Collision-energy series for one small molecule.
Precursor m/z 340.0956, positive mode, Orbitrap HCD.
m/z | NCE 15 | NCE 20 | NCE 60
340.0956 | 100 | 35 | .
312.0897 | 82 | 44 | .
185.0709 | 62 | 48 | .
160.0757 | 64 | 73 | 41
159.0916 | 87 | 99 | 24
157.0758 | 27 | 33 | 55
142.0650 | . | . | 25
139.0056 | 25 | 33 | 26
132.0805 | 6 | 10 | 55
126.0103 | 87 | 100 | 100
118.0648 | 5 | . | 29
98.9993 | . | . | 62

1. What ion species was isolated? [M+H]+
2. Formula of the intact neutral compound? C17H14ClN5O
3. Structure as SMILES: CC1Cc2ccccc2N1C(=O)c1nnn(-c2ccc(Cl)cc2)n1
